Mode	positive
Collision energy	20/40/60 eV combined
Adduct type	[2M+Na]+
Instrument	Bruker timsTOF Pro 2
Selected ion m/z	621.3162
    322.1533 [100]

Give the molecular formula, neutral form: C17H21N3O2.
